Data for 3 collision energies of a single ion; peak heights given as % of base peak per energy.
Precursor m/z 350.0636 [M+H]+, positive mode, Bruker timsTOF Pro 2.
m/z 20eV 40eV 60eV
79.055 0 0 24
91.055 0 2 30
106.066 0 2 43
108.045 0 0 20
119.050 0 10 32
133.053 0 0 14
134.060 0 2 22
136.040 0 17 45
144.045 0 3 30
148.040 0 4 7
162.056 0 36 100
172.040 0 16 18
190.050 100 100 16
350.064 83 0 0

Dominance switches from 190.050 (C10H8NO3+) to 162.056 (C9H8NO2+) across the collision energy range.
Fragments: 190.050 C10H8NO3+, 172.040 C10H6NO2+, 162.056 C9H8NO2+, 144.045 C9H6NO+, 136.040 C7H6NO2+, 134.060 C8H8NO+, 133.053 C8H7NO+, 119.050 C8H7O+
Formula: C15H15N3O3S2
Smiles: CSc1sc(NC(=O)c2cccc3c2OC(C)C(=O)N3)nc1C
